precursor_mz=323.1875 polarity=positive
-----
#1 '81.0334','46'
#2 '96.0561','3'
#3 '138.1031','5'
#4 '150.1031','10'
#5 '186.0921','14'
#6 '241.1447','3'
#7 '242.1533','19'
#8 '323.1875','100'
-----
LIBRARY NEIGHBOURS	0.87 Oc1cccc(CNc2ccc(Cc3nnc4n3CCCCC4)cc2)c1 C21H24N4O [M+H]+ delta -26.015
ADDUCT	[M+H]+
FORMULA	C19H22N4O
GROUPS	aniline nitrogen, benzene ring, furan
SMILES	c1coc(CNc2ccc(Cc3nnc4n3CCCCC4)cc2)c1
INSTRUMENT	Bruker timsTOF Pro 2
COLLISION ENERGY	20/40/60 eV combined
CCS	185.7
